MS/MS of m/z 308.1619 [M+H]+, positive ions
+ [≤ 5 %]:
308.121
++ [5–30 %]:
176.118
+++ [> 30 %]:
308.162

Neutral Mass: 307.1545
Candidate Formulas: C16H17N7 (+0.3 ppm), C18H20F3N (-0.5 ppm), C13H26FN3S2 (-1.9 ppm); 11 CHNOPSFCl formulas within 5 ppm
Formula: C16H17N7
Fragments: 176.118 C10H14N3+
Groups: nitrile; pyrimidine
Smiles: CN(c1ccnc(C2CC2)n1)C1CN(c2nccnc2C#N)C1
Instrument: Orbitrap ID-X
Collision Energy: NCE 20
